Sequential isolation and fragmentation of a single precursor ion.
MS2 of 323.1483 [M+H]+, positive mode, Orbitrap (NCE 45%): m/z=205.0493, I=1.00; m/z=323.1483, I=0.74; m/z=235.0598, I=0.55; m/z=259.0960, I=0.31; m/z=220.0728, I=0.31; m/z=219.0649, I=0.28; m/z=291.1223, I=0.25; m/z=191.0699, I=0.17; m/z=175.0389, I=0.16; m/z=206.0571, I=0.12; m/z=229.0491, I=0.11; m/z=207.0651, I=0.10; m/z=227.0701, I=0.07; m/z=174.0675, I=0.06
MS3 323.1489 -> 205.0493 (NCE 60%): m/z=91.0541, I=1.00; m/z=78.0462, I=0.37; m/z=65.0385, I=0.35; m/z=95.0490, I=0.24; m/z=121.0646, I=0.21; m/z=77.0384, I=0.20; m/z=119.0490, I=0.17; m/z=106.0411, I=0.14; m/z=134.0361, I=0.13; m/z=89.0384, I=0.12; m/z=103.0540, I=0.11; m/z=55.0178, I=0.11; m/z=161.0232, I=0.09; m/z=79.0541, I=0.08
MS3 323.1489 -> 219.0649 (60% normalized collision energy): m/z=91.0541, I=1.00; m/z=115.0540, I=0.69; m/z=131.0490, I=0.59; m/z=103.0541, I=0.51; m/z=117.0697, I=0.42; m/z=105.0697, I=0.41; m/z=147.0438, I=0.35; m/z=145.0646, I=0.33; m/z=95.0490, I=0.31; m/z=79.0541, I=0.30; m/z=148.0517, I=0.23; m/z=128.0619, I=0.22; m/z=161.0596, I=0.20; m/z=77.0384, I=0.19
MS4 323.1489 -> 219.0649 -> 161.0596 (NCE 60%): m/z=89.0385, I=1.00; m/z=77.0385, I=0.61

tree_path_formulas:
C17H23O6+ -(C6H14O2)-> C11H9O4+
C17H23O6+ -(C5H12O2)-> C12H11O4+ -(C2H2O2)-> C10H9O2+
FORMULA: C17H22O6
CLASS: Phenylpropanoids and polyketides > Coumarins and derivatives
SMILES: O(C)c1cc2oc(=O)ccc2c(OC)c1CC(O)C(C)(C)OC
NAME: 6-[(2S)-2-hydroxy-3-methoxy-3-methylbutyl]-5,7-dimethoxychromen-2-one
REPORTED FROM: Toddalia asiatica
